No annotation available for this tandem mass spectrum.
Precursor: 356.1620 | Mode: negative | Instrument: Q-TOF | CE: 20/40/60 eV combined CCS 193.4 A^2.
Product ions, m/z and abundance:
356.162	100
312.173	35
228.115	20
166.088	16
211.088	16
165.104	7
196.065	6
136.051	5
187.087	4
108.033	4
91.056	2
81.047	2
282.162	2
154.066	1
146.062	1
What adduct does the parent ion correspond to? [M-H]-
What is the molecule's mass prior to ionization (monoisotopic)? 357.1689
Ion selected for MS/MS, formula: C19H22N3O4-
Label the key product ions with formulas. 312.173 C18H22N3O2-, 228.115 C13H14N3O-, 166.088 C9H12NO2-
What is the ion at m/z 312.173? C18H22N3O2-
What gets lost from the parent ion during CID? CO2 (carbon dioxide) to 312.173
Molecular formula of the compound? C19H23N3O4
Index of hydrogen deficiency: 10
Detected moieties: carboxylic acid, amide, benzene ring, pyrazole
Structure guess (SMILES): Cc1c(C(=O)N(CC(=O)O)Cc2ccccc2)cnn1C1CCOCC1
